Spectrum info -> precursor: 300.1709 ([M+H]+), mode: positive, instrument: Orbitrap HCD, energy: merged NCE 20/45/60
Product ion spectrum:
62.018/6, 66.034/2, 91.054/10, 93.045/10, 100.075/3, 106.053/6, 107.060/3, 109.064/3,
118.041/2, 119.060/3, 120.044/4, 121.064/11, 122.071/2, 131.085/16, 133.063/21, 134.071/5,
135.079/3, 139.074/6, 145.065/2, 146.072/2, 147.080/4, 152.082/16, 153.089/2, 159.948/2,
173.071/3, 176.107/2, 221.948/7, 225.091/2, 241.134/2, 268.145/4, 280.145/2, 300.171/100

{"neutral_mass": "299.1634", "precursor_ion": "C17H22N3O2+", "fragments": "152.082 C7H10N3O+; 139.074 C6H9N3O+; 134.071 C7H8N3+; 133.063 C7H7N3+; 131.085 C10H11+; 106.053 C6H6N2+; 93.045 C5H5N2+; 91.054 C7H7+", "diagnostic_ions": "91.054 = benzyl/tropylium", "formula": "C17H21N3O2", "rdbe": "9", "groups": "methoxy; benzene ring; pyrrolidine; pyrimidine", "smiles": "COCc1cc(N2CCC(c3ccccc3OC)C2)ncn1"}
